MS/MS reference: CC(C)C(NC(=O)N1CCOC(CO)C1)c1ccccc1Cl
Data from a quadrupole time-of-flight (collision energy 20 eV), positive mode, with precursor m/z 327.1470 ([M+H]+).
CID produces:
strong (>30%): 118.0867 [C5H12NO2+]
medium (5-30%): 327.1475 [C16H24ClN2O3+] 125.0156 [C7H6Cl+] 167.0624 [C10H12Cl+]
weak (<5%): 161.0928 [C6H13N2O3+] 100.0762 [C5H10NO+] 144.0662 [C6H10NO3+]
